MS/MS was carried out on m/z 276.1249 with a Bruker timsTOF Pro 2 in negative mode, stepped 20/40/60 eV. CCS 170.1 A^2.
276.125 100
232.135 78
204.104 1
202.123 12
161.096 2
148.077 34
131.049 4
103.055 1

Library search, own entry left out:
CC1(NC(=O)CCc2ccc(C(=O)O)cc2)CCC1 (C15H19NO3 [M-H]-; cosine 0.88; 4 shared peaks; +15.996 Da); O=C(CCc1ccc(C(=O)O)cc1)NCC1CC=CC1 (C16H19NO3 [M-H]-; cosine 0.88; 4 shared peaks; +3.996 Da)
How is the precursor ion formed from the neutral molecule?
[M-H]-
Candidate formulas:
C16H15N5 (-2.1 ppm), C15H19NO4 (+2.8 ppm), C13H16FN5O (-6.2 ppm), C9H20N5O3P (+6.5 ppm), C6H18F3N7S (+9.1 ppm); 16 CHNOPSFCl formulas within 10 ppm
Determine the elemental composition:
C15H19NO4
What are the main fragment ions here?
232.135 C14H18NO2-; 202.123 C13H16NO-; 148.077 C9H10NO-; 131.049 C9H7O-
Assigned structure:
CC1(NC(=O)CCc2ccc(C(=O)O)cc2)CCOC1
